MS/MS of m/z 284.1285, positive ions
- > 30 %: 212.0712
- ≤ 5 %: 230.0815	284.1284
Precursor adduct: [M+H]+
Give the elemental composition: C17H17NO3
Assign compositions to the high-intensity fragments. 230.0815 C13H12NO3+, 212.0712 C13H10NO2+
IHD? 10
Notes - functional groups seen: ester, benzene ring, pyridine
Predicted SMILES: c1ccc(-c2cc(C(=O)OCCC=C)c(=O)[nH]c2C)cc1
Instrument: Bruker timsTOF Pro 2
Energy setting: 20 eV
CCS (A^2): 166.9
